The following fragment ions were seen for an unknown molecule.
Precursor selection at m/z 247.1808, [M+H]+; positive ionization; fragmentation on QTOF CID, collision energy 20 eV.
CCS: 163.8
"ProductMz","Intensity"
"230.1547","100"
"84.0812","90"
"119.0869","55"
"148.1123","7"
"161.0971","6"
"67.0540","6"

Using [M+H]+, the arithmetic 247.1808 - 1.0073 gives 246.1735 Da for M.
10 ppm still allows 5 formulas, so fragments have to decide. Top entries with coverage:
C15H22N2O +1.3 ppm, 100%
C12H23FN2O2 -3.4 ppm, 95%
C13H27O2P -5.5 ppm, 2%
C14H27ClO -6.2 ppm, 0%
C8H19FN8 +7.5 ppm, 100%
Fragment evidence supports C15H22N2O and C8H19FN8 equally; accepted formula C15H22N2O at +1.3 ppm with RDBE 6.
Major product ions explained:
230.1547 C15H20NO+, loss of ammonia (H3N)
161.0971 C11H13O+, loss of C4H10N2
148.1123 C10H14N+, loss of C5H9NO
119.0869 C9H11+, loss of C6H12N2O
84.0812 C5H10N+, loss of C10H13NO
Possible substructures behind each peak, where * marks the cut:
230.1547 *C(CNC(=O)Cc1cc(C)ccc1C)C1CC1
119.0869 *Cc1cc(C)ccc1C
84.0812 *CC(N)C1CC1
Which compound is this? N-(2-amino-2-cyclopropylethyl)-2-(2,5-dimethylphenyl)acetamide, C15H22N2O, SMILES C(N)(CNC(=O)Cc1cc(C)ccc1C)C1CC1.
